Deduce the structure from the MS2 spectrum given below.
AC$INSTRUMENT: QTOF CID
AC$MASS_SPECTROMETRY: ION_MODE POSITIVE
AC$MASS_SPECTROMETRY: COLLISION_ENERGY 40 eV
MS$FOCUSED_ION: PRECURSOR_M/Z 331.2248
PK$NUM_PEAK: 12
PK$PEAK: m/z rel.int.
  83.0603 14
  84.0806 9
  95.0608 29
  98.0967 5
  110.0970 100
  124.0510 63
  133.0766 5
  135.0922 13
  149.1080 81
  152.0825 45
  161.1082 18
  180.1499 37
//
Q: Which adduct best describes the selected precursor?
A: [M+H]+
Q: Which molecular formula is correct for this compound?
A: C17H26N6O
Q: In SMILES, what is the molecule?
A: CCOc1cc(NCC2CCCN(C)C2c2ccnn2C)ncn1
